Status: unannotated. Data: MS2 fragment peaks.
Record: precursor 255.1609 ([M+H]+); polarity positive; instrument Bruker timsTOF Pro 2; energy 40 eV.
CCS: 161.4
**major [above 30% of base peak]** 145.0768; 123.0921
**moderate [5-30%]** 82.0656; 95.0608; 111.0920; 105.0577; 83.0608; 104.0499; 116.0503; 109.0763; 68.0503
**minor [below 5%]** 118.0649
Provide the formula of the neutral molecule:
C15H18N4
Putative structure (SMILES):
CCc1nn(C)cc1CNc1ccc(CC#N)cc1
